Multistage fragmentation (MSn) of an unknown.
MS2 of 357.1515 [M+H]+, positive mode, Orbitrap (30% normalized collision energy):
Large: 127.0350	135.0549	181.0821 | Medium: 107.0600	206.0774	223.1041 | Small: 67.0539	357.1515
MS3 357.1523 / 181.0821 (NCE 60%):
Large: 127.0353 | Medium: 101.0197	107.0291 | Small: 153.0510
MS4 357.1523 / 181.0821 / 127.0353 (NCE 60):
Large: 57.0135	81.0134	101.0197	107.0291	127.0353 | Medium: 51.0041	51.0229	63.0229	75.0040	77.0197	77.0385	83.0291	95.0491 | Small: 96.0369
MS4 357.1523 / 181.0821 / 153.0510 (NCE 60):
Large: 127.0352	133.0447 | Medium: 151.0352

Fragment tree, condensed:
C19H19F2N4O+, minus C8H8N4O gives C11H11F2+, minus C4H6 gives C7H5F2+
C19H19F2N4O+, minus C8H8N4O gives C11H11F2+, minus C2H4 gives C9H7F2+
Write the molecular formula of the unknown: C19H18F2N4O. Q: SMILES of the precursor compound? Fc1ccc(C2(c3noc(CCc4cnccn4)n3)CCCC2)c(F)c1.
